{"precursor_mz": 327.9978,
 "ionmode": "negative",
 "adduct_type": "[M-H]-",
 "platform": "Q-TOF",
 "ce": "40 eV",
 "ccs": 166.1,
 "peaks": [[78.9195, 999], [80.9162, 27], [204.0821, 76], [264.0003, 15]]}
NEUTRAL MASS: 329.0063
FORMULA: C13H13BrFNO3
SMILES: O=C(O)C1CCCCN1C(=O)c1cc(F)cc(Br)c1
NAME: 1-(3-bromo-5-fluorobenzoyl)piperidine-2-carboxylic acid
